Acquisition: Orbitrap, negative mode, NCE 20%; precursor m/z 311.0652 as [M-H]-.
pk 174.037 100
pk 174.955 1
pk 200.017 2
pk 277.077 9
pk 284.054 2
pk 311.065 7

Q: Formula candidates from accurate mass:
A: C19H14ClFO (+2.4 ppm), C17H13FN2OS (-2.5 ppm), C13H16ClF3O3 (-4.9 ppm); 38 CHNOPSFCl formulas within 5 ppm
Q: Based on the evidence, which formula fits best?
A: C17H13FN2OS
Q: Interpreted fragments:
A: 174.037 C10H8NS-
Q: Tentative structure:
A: Nc1sc(-c2ccccc2)cc1C(=O)Nc1ccc(F)cc1
